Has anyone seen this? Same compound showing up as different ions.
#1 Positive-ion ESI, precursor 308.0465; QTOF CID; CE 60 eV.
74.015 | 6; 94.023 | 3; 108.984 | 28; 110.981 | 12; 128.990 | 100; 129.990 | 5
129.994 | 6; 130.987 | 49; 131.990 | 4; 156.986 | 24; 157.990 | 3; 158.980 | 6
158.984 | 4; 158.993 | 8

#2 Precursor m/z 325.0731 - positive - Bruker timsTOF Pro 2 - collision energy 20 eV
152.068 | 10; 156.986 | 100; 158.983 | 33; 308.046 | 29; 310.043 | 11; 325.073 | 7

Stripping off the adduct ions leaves 324.0658 from 308.0465 as [M+H-NH3]+; 324.0658 from 325.0731 as [M+H]+.
FORMULA: C13H13ClF4N2O
FRAGMENTS: from the [M+H-NH3]+ precursor, 156.986 C7H3ClFO+; 128.990 C6H3ClF+; 108.984 C6H2Cl+; 74.015 C6H2+
NAME: 1-(2-chloro-3-fluorobenzoyl)-6-(trifluoromethyl)piperidin-3-amine
SMILES: C1CC(C(F)(F)F)N(C(=O)c2cccc(F)c2Cl)CC1N
